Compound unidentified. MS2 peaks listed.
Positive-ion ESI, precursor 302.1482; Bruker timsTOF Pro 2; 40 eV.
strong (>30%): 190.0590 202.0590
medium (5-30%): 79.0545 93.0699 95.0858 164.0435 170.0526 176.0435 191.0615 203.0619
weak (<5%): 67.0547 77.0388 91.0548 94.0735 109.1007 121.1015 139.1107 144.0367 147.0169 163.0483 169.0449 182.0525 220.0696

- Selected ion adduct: [M+H]+
- Elemental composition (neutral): C14H18F3N3O
- SMILES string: FC(F)(F)c1ccnc(NC2CCOC3(CCCC3)C2)n1
